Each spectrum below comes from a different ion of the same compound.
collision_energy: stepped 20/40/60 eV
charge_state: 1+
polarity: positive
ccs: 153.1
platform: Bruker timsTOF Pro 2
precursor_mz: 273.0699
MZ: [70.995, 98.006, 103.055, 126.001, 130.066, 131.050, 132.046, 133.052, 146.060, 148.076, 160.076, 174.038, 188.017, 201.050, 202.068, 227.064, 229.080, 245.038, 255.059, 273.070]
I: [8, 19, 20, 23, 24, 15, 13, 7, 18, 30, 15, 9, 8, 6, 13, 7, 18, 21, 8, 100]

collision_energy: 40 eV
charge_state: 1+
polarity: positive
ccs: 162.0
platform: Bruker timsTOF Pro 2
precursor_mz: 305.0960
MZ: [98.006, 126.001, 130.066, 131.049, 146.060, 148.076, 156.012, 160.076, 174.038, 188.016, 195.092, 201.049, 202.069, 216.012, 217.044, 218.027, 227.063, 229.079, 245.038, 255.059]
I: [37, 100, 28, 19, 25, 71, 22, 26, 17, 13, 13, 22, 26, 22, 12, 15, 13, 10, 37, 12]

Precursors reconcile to 304.0888 from 273.0699 as [M+H-CH3OH]+; 304.0887 from 305.0960 as [M+H]+.
1. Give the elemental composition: C15H16N2O3S
2. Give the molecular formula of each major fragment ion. from the [M+H]+ precursor, 245.038 C12H9N2O2S+; 148.076 C9H10NO+; 130.066 C9H8N+; 126.001 C5H4NOS+; 98.006 C4H4NS+
3. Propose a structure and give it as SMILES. c1(O)cccc2c1N(C(=O)c1scnc1COC)CCC2
